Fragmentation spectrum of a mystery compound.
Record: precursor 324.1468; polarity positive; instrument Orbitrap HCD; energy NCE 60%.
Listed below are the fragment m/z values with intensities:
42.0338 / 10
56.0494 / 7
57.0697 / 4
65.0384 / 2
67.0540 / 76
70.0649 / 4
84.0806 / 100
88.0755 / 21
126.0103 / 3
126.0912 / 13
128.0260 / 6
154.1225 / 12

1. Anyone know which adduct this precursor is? [M+H]+
2. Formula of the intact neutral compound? C16H22ClN3O2
3. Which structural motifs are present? tertiary amine; urea; benzene ring; morpholine; aryl chloride
4. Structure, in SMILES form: O=C(NCC1(N2CCOCC2)CCC1)Nc1ccccc1Cl
